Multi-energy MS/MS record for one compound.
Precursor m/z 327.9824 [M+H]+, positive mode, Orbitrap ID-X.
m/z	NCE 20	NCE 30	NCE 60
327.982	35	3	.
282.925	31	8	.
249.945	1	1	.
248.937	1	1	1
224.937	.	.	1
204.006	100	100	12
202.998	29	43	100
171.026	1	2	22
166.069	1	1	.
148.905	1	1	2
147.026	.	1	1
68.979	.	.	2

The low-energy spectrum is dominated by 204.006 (C11H8S2+), the high-energy spectrum by 202.998 (C11H7S2+).
MolecularFormula: C13H14BrNS2
Can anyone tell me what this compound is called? N-{2-[(5-bromo-2-thienyl)sulfanyl]benzyl}-N,N-dimethylamine
Annotated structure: CN(C)Cc1ccccc1Sc1ccc(Br)s1
